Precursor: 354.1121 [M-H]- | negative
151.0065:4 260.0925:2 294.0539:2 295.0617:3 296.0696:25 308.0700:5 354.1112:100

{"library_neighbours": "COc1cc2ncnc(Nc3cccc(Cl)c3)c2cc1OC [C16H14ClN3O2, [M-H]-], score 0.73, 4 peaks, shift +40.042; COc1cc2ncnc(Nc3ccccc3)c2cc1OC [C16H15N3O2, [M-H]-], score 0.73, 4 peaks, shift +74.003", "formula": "C18H18ClN5O", "fragments": "308.0700 C16H11ClN5-; 296.0696 C15H11ClN5-", "rdbe": "12", "groups": "alcohol; aniline nitrogen; benzene ring; pyridine; pyrimidine; aryl chloride", "smiles": "n1ccc(-c2ccnc(NCCCO)c2)nc1Nc1cccc(Cl)c1", "instrument": "Orbitrap ID-X", "collision_energy": "NCE 20/45/60 merged"}
